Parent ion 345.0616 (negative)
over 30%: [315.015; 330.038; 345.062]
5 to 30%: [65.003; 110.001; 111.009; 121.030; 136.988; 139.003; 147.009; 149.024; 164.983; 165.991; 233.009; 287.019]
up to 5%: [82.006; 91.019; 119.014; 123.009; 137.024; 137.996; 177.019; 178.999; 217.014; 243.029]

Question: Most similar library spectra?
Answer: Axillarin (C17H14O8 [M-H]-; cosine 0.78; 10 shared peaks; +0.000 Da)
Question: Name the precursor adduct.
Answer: [M-H]-
Question: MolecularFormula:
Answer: C17H14O8
Question: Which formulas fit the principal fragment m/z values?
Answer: 330.038 C16H10O8-, 315.015 C15H7O8-, 149.024 C8H5O3-
Question: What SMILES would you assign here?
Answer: COc1c(O)ccc(O)c1-c1cc(=O)c2c(O)cc(O)c(OC)c2o1
Question: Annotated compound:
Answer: Ganhuangenin
Question: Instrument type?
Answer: Orbitrap ID-X, MSn scans merged into one pseudo-MS2
Question: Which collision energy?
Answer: merged NCE 20/30/40/60
